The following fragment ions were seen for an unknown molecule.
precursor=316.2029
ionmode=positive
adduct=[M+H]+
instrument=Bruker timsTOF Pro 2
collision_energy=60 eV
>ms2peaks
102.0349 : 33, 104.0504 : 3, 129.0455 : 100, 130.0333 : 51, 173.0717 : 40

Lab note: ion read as [M+H]+, so M = 316.2029 - 1.0073 = 315.1956 Da.
Got 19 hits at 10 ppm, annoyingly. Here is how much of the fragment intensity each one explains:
C11H25N9S +0.8 ppm, 24%
C18H25N3O2 +3.0 ppm, 78%
C12H27F2N3O4 -4.2 ppm, 22%
C8H23F2N9O2 +4.3 ppm, 18%
C15H29N3O2S -7.7 ppm, 22%
Of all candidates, C18H25N3O2 explains the product ions best (+3.0 ppm, RDBE 8).
Explaining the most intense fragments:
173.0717 C10H9N2O+, loss of C8H17NO
129.0455 C8H5N2+, loss of C10H21NO2
Give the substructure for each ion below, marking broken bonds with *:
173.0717 *CCn1cnc2ccccc2c1=O
With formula C18H25N3O2, the structure that explains the spectrum is CCCC1(CO)CCN(CCn2cnc3ccccc3c2=O)C1.
